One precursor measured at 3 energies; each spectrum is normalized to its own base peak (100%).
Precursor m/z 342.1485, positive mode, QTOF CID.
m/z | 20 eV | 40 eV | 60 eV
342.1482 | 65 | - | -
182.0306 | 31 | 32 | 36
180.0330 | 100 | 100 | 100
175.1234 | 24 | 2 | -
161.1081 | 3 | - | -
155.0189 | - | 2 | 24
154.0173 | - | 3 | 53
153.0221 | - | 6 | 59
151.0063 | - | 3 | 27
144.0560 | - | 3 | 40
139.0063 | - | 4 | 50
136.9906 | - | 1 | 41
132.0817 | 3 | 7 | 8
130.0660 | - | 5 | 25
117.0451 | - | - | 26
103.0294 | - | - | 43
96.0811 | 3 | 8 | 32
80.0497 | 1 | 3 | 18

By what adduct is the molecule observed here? [M+H]+
Which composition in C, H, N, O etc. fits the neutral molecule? C18H20ClN5
Putative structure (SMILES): CN(CC1CCN(C)C1c1cccnc1)c1ncc(C#N)cc1Cl
Name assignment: 5-chloro-6-[methyl({[(2R,3S)-1-methyl-2-(pyridin-3-yl)pyrrolidin-3-yl]methyl})amino]pyridine-3-carbonitrile
